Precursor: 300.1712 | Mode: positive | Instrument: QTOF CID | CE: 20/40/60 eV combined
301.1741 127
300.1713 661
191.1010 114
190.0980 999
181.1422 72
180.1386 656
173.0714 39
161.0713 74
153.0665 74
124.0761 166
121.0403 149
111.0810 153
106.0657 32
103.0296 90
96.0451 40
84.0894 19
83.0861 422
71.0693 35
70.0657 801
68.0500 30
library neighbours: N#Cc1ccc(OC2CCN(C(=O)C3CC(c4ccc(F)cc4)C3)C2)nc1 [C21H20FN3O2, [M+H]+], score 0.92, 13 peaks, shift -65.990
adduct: [M+H]+
formula: C17H21N3O2
smiles: CC1(C)CC(C(=O)N2CCC(Oc3ccc(C#N)cn3)C2)C1
